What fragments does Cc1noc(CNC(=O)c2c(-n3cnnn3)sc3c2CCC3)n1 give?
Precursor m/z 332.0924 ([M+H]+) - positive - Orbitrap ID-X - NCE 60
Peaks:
104.049  36.8%; 109.010  42.8%; 110.990  26.7%;
129.044  27.6%; 136.021  100.0%; 164.016  32.2%;
166.032  27.0%; 191.027  89.7%
